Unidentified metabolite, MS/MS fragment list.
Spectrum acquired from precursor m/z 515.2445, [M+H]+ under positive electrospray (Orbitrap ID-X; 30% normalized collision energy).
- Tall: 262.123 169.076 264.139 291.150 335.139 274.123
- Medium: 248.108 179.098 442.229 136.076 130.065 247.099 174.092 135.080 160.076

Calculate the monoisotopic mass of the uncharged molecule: 514.2380
Elemental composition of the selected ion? C30H32FN4O3+
What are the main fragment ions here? 264.139 C18H18NO+, 262.123 C18H16NO+, 169.076 C11H9N2+
Note: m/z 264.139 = C18H18NO+
From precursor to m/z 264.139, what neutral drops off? C12H14FN3O2
Substructure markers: 130.065 = indolylmethyl (quinolinium)
Molecular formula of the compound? C30H31FN4O3
Compute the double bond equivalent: 17
State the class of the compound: Alkaloids and derivatives > Harmala alkaloids
Substructures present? carboxylic acid, methoxy, secondary amine, tertiary amine, aniline nitrogen, benzene ring, indole
Give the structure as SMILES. COc1ccc(C2NC(C(=O)O)Cc3c2[nH]c2ccccc32)cc1CN1CCN(c2ccccc2F)CC1
Identify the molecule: trans-Ned 19
